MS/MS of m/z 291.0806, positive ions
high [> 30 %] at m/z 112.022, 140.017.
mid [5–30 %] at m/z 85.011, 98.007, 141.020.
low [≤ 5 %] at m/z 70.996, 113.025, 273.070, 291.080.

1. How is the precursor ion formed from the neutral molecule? [M+H]+
2. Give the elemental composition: C14H14N2O3S
3. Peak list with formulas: 140.017 C6H6NOS+, 112.022 C5H6NS+, 98.007 C4H4NS+
4. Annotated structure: Cc1cc(NC(=O)CCc2cscn2)ccc1C(=O)O
5. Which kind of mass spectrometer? Bruker timsTOF Pro 2
6. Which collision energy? 20/40/60 eV combined
7. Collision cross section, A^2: 172.3
